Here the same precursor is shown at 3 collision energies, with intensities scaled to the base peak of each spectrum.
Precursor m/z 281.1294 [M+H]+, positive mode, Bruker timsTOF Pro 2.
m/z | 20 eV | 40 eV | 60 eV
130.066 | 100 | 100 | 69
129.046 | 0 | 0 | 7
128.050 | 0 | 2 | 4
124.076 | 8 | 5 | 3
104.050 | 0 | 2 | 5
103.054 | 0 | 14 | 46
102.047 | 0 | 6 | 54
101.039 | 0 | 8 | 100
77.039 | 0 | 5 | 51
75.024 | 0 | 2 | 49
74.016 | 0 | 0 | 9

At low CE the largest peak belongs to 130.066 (C9H8N+); by high CE, 101.039 (C8H5+) is largest.
Fragments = 130.066 C9H8N+, 103.054 C8H7+, 102.047 C8H6+, 101.039 C8H5+, 77.039 C6H5+, 75.024 C6H3+
Formula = C17H16N2O2
Smiles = C#Cc1cccc(NCC(=O)Nc2cccc(OC)c2)c1
